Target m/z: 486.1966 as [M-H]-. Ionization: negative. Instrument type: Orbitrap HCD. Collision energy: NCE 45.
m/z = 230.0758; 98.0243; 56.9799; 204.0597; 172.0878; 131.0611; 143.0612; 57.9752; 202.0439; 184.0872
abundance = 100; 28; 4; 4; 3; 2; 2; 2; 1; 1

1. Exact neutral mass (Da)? 487.2042
2. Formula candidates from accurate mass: C27H29N5O2S (-0.7 ppm), C20H36Cl2F5NO2 (-0.9 ppm), C16H29ClF3N9O3 (+1.0 ppm), C20H34F4N3O2PS (-1.4 ppm); 113 CHNOPSFCl formulas within 5 ppm
3. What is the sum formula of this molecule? C27H29N5O2S
4. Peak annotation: 230.0758 C12H12N3S-, 204.0597 C10H10N3S-, 98.0243 C4H4NO2-, 56.9799 C2HS-
5. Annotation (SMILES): S1CCN(C(=O)CCC(=O)NCCc2c[nH]c3ccc(C)cc23)c2c(C)nn(-c3ccccc3)c21
